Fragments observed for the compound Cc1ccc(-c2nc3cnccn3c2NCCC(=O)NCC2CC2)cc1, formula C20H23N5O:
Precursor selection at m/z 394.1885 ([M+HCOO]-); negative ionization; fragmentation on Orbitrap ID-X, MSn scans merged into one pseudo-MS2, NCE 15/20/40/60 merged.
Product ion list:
M/Z	rel. int.	Annotation
44.9976	22
58.0295	4	C2H4NO-
112.0767	100	C6H10NO-
223.0987	53	C13H11N4-
235.0987	5	C14H11N4-
348.1825	48	C20H22N5O-
